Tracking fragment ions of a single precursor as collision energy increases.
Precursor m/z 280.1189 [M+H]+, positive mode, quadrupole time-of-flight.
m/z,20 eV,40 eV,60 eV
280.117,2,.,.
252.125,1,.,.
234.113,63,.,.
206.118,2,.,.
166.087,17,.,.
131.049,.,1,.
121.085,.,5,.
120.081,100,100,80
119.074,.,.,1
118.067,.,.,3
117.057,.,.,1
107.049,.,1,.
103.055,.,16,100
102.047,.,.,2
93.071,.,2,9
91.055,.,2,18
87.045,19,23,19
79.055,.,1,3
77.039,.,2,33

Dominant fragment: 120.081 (C8H10N+) at low energy, 103.055 (C8H7+) at high energy.
- Formula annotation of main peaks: 234.113 C13H16NO3+; 166.087 C9H12NO2+; 120.081 C8H10N+; 103.055 C8H7+; 91.055 C7H7+; 87.045 C4H7O2+; 77.039 C6H5+
- Composition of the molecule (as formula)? C14H17NO5
- Report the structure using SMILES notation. O=C(O)C(Cc1ccccc1)NC(=O)C1COCCO1
- State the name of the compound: (2S)-2-[(1,4-dioxan-2-yl)formamido]-3-phenylpropanoic acid
